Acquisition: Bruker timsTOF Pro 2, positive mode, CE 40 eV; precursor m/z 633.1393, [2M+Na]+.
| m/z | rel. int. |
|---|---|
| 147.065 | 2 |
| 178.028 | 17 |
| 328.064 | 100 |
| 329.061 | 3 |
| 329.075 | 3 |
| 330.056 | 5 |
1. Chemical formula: C13H12FN5OS
2. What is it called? 4-cyclopropyl-5-{[(5-fluoro-1,3-benzoxazol-2-yl)methyl]sulfanyl}-4H-1,2,4-triazol-3-amine
3. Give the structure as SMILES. Nc1nnc(SCc2nc3cc(F)ccc3o2)n1C1CC1
